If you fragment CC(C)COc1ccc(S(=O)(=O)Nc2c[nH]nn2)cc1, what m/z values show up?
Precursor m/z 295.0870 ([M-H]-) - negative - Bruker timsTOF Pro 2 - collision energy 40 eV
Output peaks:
Abundant, above 30% of base peak: 92.026,149.097 [C10H13O-],213.058 [C10H13O3S-]
Less abundant, 5-30%: 108.021,139.994,145.041,155.988,195.994
Low abundance, below 5%: 117.984,118.030,132.032,253.065
CCS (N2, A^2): 184.9
